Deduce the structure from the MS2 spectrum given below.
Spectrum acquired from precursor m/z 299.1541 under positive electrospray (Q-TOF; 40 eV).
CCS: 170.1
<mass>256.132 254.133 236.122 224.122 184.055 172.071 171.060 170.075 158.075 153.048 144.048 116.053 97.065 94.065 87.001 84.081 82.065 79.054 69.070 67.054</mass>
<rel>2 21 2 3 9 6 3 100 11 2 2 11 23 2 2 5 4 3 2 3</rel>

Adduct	[M+H]+
Fragments	254.133 C12H20N3OS+; 170.075 C7H12N3S+; 158.075 C6H12N3S+; 97.065 C6H9O+; 84.081 C5H10N+; 82.065 C5H8N+
Formula	C13H22N4O2S
Smiles	CC(C)(C)c1nsc(NCC2(C(N)=O)CCOCC2)n1
